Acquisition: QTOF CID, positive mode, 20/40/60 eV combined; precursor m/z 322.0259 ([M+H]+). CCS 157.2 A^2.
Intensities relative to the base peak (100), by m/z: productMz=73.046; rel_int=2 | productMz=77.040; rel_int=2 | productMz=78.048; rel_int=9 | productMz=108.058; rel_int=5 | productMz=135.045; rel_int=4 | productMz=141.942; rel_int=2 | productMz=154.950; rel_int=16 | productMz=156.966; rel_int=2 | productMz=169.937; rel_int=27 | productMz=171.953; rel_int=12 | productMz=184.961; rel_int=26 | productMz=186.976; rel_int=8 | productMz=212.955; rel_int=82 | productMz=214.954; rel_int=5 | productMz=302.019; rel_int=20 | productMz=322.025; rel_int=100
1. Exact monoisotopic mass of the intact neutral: 321.0176
2. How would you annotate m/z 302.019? C12H14BrFNO2+
3. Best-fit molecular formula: C12H14BrF2NO2
4. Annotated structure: c1cc(Br)c(C(=O)NC(CC)C(F)F)cc1OC
5. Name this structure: 2-bromo-N-(1,1-difluorobutan-2-yl)-5-methoxybenzamide
